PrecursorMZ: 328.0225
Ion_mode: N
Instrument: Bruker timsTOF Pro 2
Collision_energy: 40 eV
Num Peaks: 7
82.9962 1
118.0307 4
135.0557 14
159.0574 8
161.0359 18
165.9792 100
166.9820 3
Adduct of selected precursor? [M-H]-
Formula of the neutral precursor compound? C15H11N3O2S2
Annotated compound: N-(3-carbamoylphenyl)-2-(thiophen-2-yl)-1,3-thiazole-4-carboxamide
Inferred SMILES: NC(=O)c1cccc(NC(=O)c2csc(-c3cccs3)n2)c1
